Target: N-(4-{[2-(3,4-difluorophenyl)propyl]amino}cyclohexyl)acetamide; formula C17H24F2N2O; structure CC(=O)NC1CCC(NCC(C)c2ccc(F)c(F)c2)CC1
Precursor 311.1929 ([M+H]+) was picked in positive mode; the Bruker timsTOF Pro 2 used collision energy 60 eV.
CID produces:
77.038 (4, C6H5+), 79.054 (16, C6H7+), 81.070 (32, C6H9+), 98.096 (12, C6H12N+), 101.020 (4), 107.029 (3, C7H4F+), 127.036 (100, C7H5F2+)
CCS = 172.9
